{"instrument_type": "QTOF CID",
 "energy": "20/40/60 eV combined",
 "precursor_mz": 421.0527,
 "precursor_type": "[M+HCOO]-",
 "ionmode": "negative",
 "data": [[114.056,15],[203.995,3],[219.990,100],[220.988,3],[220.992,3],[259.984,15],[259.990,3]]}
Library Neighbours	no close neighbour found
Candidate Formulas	C12H8F4N6O4 (+0.5 ppm), C17H16N2O4S2 (-1.7 ppm), C15H15F3N2O2S2 (+4.8 ppm); 188 CHNOPSFCl formulas within 10 ppm
Formula	C17H16N2O4S2
Fragments	259.984 C12H6NO2S2-; 219.990 C10H6NOS2-; 203.995 C10H6NS2-; 114.056 C5H8NO2-
Groups	ester, amide, benzene ring, thiophene, thiazole
Smiles	Cc1nc2c(cc(OCC(=O)OCC(=O)NC3CC3)c3ccsc32)s1
